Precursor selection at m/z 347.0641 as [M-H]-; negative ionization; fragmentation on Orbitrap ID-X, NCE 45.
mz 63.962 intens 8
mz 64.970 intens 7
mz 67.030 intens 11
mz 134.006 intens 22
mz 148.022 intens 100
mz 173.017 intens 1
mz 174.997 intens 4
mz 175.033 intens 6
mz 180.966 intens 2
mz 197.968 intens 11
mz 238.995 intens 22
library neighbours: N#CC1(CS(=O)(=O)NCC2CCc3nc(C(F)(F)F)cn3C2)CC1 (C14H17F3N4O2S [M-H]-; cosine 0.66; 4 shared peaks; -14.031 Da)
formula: C15H16N4O2S2
groups: sulfonamide, pyridine, thiophene, pyrazole
smiles: O=S(=O)(NC1CC(Cn2cccn2)C1)c1cnc2ccsc2c1
